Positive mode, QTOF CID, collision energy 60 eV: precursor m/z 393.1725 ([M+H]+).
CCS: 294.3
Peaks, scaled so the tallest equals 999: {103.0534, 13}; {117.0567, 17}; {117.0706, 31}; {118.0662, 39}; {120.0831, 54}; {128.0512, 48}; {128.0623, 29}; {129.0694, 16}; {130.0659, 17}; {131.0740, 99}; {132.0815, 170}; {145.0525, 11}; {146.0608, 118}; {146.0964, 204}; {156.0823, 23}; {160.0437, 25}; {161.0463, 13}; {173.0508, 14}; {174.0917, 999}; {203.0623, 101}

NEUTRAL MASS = 392.1649
PRECURSOR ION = C22H22FN4O2+
FRAGMENTS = 203.0623 C11H8FN2O+; 174.0917 C11H12NO+; 146.0964 C10H12N+
FORMULA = C22H21FN4O2
RDBE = 14
GROUPS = amide, lactam, benzene ring, pyrazole, aryl fluoride
SMILES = Cc1cc(F)ccc1-n1ccc(C(=O)NC(C)c2ccc3c(c2)CCC(=O)N3)n1
